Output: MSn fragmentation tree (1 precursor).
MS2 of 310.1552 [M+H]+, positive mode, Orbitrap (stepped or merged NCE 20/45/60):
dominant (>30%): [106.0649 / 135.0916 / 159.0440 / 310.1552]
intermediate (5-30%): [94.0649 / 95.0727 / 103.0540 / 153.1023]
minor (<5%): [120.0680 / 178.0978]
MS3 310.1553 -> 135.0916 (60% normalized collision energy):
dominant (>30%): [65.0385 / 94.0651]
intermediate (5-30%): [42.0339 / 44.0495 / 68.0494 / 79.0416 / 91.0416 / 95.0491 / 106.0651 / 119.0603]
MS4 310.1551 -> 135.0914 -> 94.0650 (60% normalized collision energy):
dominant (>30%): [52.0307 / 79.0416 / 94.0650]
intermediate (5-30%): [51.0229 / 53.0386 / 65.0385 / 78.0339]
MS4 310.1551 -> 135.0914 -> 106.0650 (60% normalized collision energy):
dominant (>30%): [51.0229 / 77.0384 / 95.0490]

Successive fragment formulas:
C18H20N3O2+ -(C10H9NO2)-> C8H11N2+ -(C2H3N)-> C6H8N+
C18H20N3O2+ -(C10H9NO2)-> C8H11N2+ -(CH3N)-> C7H8N+
- From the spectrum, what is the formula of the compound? C18H19N3O2
- Enter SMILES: Cc1c(C(=O)NCc2cccc(N(C)C)n2)oc2ccccc12
